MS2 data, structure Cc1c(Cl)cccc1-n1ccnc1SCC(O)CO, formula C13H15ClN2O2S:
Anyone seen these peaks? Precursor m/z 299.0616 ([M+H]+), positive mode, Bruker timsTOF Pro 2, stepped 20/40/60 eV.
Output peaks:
# >30%
225.0256 [C10H10ClN2S+], 299.0621 [C13H16ClN2O2S+]
# 5-30%
71.9905, 99.0014 [C3H3N2S+], 130.0656, 131.0733, 188.0408 [C10H8N2S+]
CCS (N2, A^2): 164.4
